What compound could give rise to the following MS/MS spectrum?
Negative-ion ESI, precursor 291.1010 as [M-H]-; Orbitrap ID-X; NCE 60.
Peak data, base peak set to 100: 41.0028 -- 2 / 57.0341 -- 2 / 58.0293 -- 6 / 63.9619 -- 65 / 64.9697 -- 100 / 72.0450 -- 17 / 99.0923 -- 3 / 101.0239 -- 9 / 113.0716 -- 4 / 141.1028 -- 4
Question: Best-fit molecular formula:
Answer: C11H20N2O5S
Question: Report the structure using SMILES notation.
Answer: CC(=O)N1CCCN(S(=O)(=O)CCCC(=O)O)CC1
